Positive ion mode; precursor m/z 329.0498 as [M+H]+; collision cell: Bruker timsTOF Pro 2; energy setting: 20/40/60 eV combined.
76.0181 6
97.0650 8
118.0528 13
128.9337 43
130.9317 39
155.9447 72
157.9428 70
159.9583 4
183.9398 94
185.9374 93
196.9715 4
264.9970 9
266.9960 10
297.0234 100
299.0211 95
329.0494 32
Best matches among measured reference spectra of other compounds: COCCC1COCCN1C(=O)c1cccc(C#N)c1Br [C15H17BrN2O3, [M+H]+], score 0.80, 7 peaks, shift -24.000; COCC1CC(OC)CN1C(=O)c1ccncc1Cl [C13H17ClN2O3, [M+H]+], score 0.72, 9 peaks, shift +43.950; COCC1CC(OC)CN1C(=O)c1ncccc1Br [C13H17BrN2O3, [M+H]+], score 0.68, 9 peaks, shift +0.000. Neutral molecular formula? C13H17BrN2O3. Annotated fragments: 297.0234 C12H14BrN2O2+; 264.9970 C11H10BrN2O+; 183.9398 C6H3BrNO+; 155.9447 C5H3BrN+; 118.0528 C7H6N2+. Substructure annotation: amide, methoxy, pyridine, pyrrolidine, aryl bromide. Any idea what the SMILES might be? c1nccc(C(=O)N2CC(OC)CC2COC)c1Br.
